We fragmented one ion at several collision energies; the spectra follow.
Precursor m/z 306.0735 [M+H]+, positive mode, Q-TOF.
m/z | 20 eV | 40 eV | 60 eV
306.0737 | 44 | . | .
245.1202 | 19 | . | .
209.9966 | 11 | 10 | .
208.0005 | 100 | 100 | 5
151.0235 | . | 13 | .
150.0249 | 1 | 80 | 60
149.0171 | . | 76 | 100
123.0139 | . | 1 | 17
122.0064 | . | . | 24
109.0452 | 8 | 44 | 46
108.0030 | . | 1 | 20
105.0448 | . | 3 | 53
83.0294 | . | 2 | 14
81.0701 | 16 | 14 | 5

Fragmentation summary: 208.0005 C8H6N3S2+, 81.0701 C6H9+. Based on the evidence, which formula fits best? C14H15N3OS2. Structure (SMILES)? CC1CC(Sc2nnc3sc4ccccc4n23)CCO1.
